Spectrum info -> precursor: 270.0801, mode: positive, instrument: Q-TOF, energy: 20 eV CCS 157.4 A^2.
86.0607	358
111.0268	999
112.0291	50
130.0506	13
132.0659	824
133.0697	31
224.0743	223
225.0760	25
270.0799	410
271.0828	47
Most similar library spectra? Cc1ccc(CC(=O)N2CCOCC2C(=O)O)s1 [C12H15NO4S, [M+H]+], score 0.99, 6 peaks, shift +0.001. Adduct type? [M+H]+. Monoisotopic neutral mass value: 269.0722. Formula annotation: C12H15NO4S. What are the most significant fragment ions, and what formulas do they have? 224.0743 C11H14NO2S+, 132.0659 C5H10NO3+, 111.0268 C6H7S+, 86.0607 C4H8NO+. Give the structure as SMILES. O=C(O)C1CN(C(=O)Cc2ccc(C)s2)CCO1.
